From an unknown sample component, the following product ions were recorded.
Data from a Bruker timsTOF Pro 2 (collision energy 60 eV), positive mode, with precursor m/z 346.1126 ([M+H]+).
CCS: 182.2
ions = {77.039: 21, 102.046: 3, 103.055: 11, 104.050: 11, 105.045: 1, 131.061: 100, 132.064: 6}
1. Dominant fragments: 131.061 C8H7N2+; 103.055 C8H7+; 77.039 C6H5+
2. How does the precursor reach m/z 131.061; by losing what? C10H11ClFNO
3. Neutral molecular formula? C18H17ClFN3O
4. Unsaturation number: 11
5. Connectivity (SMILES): Fc1ccc(C2CN(Cc3ccc4cn[nH]c4c3)CCO2)c(Cl)c1
